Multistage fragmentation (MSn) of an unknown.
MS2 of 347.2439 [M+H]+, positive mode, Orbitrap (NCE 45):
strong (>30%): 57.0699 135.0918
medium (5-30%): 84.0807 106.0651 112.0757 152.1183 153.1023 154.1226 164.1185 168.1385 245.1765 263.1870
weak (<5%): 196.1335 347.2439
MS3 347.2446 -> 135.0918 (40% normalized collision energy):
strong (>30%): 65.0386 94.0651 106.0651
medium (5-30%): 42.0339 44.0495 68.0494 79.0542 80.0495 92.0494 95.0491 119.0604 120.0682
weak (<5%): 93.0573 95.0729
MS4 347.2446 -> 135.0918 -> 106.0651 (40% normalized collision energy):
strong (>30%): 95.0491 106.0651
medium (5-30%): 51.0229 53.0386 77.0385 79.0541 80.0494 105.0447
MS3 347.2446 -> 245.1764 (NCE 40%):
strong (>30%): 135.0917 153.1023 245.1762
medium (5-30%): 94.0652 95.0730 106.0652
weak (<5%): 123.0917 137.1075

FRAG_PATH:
C19H31N4O2+ -(C11H20N2O2)-> C8H11N2+ -(CH3N)-> C7H8N+
C19H31N4O2+ -(C5H10O2)-> C14H21N4+
{"formula": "C19H30N4O2", "name": "N-{[6-(dimethylamino)pyridin-2-yl]methyl}-1-(2,2-dimethylpropanoyl)piperidine-3-carboxamide", "smiles": "CN(C)c1cccc(CNC(=O)C2CCCN(C(=O)C(C)(C)C)C2)n1"}
